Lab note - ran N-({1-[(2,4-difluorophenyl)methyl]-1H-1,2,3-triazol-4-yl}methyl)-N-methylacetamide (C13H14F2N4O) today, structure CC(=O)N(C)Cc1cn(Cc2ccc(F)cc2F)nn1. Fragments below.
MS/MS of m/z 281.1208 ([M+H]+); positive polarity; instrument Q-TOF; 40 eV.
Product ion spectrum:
127.0361,100
133.0454,8
140.0311,11
151.0358,2
153.0506,3
179.0544,6
180.0619,5
Ion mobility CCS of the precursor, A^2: 162.0
